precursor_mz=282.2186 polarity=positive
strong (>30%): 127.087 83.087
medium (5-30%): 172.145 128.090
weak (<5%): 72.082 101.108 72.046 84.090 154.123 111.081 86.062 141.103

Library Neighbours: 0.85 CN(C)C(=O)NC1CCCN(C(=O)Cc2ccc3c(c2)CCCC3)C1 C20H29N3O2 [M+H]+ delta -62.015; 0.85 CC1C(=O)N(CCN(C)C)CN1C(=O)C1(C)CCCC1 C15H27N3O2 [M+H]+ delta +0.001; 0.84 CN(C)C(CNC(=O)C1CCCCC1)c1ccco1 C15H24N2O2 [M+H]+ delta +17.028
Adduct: [M+H]+
Neutral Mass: 281.2103
Formula: C15H27N3O2
Precursor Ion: C15H28N3O2+
Fragments: 172.145 C8H18N3O+, 127.087 C6H11N2O+, 83.087 C6H11+
Groups: amide, lactam, tertiary amine
Smiles: C1CC(C)CC1C(=O)N1CN(CCN(C)C)C(=O)C1C
Instrument: Bruker timsTOF Pro 2
Collision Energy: 40 eV
Ccs: 176.7
